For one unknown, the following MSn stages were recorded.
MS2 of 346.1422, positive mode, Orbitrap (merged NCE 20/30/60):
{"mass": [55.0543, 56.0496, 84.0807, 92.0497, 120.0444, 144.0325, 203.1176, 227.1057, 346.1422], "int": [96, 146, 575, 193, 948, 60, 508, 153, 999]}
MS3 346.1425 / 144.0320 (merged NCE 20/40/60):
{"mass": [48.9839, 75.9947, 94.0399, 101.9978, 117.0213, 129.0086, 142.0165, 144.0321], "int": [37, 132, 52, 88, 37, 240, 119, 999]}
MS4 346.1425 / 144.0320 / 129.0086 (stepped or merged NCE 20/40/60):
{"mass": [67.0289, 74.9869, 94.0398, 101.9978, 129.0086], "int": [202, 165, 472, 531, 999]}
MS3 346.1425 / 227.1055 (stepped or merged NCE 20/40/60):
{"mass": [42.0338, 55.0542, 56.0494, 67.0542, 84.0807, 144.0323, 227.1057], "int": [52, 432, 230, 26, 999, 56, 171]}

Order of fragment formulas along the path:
C17H21ClN5O+, minus C12H14N2O gives C5H7ClN3+, minus CH3 gives C4H4ClN3+
C17H21ClN5O+, minus C7H5NO gives C10H16ClN4+
What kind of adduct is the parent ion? [M+H]+. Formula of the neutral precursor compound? C17H20ClN5O. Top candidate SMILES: CN(c1ncc(Cl)cn1)C1CCN(C(=O)Cc2cccnc2)CC1.
